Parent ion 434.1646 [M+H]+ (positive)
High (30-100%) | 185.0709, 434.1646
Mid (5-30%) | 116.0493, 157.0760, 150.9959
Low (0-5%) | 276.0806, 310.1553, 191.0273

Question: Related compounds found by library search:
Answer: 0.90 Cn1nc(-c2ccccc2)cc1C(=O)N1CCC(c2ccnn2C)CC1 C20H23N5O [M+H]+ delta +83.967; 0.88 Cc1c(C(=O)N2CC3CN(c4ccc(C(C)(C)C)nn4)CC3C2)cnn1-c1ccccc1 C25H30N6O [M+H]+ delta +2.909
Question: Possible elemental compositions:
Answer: C23H23N5O2S (+0.2 ppm), C11H23F3N9O4P (+2.4 ppm), C14H32ClN5O4S2 (-2.5 ppm), C25H24ClN3O2 (+3.7 ppm), C28H20FN3O (-4.0 ppm); 83 CHNOPSFCl formulas within 5 ppm
Question: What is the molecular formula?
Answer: C23H23N5O2S
Question: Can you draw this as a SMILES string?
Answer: Cn1nc(-c2ccccc2)cc1C(=O)N1CCCC(Cc2nc(-c3ccsc3)no2)C1
Question: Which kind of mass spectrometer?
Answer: Orbitrap ID-X
Question: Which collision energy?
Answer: stepped or merged NCE 20/45/60
